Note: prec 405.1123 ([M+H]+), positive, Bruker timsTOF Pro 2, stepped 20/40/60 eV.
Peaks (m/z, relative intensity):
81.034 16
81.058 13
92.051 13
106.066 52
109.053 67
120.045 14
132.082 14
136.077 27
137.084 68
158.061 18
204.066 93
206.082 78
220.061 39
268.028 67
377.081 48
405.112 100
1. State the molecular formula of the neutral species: C19H20N2O6S
2. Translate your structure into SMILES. CCOc1cccc(NS(=O)(=O)c2ccc(N3CC(C(=O)O)CC3=O)cc2)c1
3. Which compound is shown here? 1-{4-[(3-ethoxyphenyl)sulfamoyl]phenyl}-5-oxopyrrolidine-3-carboxylic acid
